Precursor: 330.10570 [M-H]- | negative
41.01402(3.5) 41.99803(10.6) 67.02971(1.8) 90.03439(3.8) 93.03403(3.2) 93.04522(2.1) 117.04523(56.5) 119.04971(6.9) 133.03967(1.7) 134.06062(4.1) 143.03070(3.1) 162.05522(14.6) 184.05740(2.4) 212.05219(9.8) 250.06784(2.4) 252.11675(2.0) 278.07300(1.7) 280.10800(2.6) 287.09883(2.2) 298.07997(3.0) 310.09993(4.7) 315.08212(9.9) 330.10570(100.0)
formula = C17H15F2N3O2
fragments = 162.05522 C9H8NO2-; 117.04523 C7H5N2-; 41.99803 CNO-
diagnostic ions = 41.99803 = cyanate
groups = amide; benzene ring; pyridine; imidazole
smiles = CC(NC(=O)c1ccc2cncn2c1)c1cccc(OC(F)F)c1
instrument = Orbitrap ID-X
collision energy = stepped or merged NCE 20/30/60
